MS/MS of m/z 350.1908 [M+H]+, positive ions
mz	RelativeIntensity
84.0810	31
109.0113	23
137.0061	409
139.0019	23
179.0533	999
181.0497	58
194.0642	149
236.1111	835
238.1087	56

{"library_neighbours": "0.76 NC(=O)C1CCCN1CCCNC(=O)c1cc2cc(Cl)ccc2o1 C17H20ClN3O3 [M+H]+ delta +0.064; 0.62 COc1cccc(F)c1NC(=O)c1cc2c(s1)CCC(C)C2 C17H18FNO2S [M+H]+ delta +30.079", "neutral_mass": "349.1824", "formula": "C18H27N3O2S", "name": "1-(3-{[4-(propan-2-ylsulfanyl)phenyl]formamido}propyl)pyrrolidine-2-carboxamide", "smiles": "CC(C)Sc1ccc(C(=O)NCCCN2CCCC2C(N)=O)cc1", "instrument": "Bruker timsTOF Pro 2", "collision_energy": "40 eV", "ccs": "193.5"}
